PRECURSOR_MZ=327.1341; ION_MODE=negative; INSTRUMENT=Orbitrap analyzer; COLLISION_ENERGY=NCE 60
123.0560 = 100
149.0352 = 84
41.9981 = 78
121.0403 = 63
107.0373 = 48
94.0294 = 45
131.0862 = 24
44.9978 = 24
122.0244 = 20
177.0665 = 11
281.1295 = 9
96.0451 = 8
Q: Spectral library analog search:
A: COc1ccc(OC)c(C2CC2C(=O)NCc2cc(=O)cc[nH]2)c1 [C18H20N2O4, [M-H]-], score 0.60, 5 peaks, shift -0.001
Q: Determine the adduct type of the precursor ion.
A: [M+HCOO]-
Q: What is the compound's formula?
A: C17H18N2O2
Q: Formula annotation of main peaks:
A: 149.0352 C7H5N2O2-, 123.0560 C6H7N2O-, 121.0403 C6H5N2O-, 107.0373 C6H5NO-, 41.9981 CNO-
Q: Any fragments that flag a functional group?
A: 41.9981 = cyanate
Q: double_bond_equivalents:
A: 10
Q: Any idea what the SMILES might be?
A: CC1(c2ccccc2)CC1C(=O)NCc1cncc(O)c1
